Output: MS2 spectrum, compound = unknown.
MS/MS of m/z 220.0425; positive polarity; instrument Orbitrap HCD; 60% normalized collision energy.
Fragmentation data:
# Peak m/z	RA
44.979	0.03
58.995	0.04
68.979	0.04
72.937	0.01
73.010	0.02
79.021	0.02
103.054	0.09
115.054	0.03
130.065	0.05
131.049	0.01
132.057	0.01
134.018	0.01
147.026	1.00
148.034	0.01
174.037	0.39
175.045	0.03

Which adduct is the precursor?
[M+H]+
Determine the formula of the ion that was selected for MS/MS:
C11H10NO2S+
Ion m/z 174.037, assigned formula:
C10H8NS+
Neutral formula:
C11H9NO2S
Which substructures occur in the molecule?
carboxylic acid; benzene ring; thiazole
Predicted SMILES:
O=C(O)Cc1scnc1-c1ccccc1
